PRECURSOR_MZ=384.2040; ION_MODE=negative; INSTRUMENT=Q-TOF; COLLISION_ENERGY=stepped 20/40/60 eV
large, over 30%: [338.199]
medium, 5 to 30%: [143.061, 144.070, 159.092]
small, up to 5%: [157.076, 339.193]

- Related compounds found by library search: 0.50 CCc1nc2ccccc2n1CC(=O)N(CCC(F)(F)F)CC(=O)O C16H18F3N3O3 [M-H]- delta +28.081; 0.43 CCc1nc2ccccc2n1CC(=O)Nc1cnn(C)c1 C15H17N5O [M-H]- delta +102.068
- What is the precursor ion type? [M+HCOO]-
- Candidate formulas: C15H30FNO6 (+0.2 ppm), C19H25N5O (-0.3 ppm), C16H34FNOS2 (-2.3 ppm); 20 CHNOPSFCl formulas within 10 ppm
- Elemental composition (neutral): C19H25N5O
- Report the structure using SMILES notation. c1nn(C)cc1C(NC(=O)Cn1c(CC)nc2ccccc21)C(C)C
